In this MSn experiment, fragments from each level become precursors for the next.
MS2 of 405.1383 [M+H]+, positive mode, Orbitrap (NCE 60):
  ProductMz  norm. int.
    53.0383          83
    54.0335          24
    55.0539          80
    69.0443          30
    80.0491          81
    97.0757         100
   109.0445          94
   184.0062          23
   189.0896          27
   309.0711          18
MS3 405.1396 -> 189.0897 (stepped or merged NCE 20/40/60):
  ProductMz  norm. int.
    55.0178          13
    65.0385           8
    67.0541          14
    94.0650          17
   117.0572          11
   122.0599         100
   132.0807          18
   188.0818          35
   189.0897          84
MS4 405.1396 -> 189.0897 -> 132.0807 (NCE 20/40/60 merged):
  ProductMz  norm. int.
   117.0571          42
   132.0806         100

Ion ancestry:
C19H22FN4O3S+ -(C9H11FNO2S)-> C10H11N3O+
Formula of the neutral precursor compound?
C19H21FN4O3S
Name:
5-(5-CYCLOBUTYL-1,3,4-OXADIAZOL-2-YL)-N-[(2-FLUOROPHENYL)METHYL]-2,4-DIMETHYL-1H-PYRROLE-3-SULFONAMIDE
Inferred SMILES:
Cc1[nH]c(-c2nnc(C3CCC3)o2)c(C)c1S(=O)(=O)NCc1ccccc1F
